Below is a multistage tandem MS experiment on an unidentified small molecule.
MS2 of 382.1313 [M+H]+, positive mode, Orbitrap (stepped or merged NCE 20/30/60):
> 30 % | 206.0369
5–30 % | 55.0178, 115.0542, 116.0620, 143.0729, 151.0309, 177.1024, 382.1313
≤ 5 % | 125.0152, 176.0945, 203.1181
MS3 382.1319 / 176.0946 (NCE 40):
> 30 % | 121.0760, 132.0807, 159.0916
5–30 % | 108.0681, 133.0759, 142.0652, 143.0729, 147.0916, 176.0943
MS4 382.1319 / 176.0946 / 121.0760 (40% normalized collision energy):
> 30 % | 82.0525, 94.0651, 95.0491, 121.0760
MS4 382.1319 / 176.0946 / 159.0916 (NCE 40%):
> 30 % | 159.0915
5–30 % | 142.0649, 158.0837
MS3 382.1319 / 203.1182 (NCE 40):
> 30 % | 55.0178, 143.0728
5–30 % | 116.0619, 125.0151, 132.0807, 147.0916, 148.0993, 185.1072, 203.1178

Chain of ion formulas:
C21H21ClN3O2+, minus C9H6ClNO gives C12H15N2O+
{"formula": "C21H20ClN3O2", "smiles": "CC(Nc1ccc2c(c1)CCCC(=O)N2)c1ncc(-c2ccc(Cl)cc2)o1"}
